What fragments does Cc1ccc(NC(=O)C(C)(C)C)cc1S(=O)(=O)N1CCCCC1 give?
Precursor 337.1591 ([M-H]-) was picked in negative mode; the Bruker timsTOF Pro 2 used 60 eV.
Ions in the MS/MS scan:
mass: 63.9629 104.0507 132.0459 148.0412 189.1163
norm. int.: 29 201 838 60 999
Ion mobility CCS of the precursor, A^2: 182.9
